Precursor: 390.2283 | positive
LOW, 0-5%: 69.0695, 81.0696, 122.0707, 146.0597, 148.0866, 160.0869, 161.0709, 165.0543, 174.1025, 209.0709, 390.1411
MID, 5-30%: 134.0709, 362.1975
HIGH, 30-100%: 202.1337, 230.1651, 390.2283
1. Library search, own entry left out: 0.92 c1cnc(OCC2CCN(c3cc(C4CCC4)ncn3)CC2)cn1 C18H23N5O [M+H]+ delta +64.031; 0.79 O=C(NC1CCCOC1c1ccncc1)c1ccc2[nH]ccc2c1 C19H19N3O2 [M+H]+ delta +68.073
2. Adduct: [M+H]+
3. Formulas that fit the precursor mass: C23H27N5O (-1.4 ppm), C15H29ClFN9 (-2.1 ppm), C20H33F2NO2S (+2.6 ppm), C12H29F2N7O5 (+3.1 ppm), C20H36FNOS2 (-3.1 ppm); 23 CHNOPSFCl formulas within 5 ppm
4. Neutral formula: C23H27N5O
5. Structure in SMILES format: Cc1nc2ccccc2c(=O)n1CC1CCN(c2cc(C3CCC3)ncn2)CC1
6. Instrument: Orbitrap ID-X
7. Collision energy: merged NCE 20/45/60
